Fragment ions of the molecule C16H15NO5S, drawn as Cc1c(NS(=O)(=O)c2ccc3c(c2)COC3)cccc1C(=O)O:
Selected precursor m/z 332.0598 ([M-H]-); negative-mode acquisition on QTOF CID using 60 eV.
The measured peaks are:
(78.9736, 4) <HNO2S->;(104.0505, 7) <C7H6N->;(105.0584, 7) <C7H7N->;(106.0662, 12) <C7H8N->;(119.0503, 100) <C8H7O->;(135.0452, 5) <C8H7O2->;(183.0116, 18) <C8H7O3S->;(198.0231, 26) <C8H8NO3S->.
CCS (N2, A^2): 177.0
